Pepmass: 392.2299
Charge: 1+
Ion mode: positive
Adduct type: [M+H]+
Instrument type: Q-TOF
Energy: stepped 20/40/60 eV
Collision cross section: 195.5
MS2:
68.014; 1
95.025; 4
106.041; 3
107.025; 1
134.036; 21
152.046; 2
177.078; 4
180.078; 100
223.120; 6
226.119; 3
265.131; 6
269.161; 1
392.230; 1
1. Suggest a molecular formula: C19H29N5O4
2. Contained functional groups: amide; aniline nitrogen; morpholine; pyrazole
3. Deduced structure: O=C(c1cnn(CC(OCC)OCC)c1N)N1CCOCC1c1cccn1C
